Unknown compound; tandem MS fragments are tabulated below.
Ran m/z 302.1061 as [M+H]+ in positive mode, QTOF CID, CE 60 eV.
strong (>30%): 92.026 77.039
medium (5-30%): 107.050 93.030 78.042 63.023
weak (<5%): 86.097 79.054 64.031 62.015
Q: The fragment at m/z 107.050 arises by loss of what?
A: C6H13NO4S
Q: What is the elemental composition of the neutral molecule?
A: C13H19NO5S
Q: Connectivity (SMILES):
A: COc1cccc(S(=O)(=O)N(CC(=O)O)CC(C)C)c1
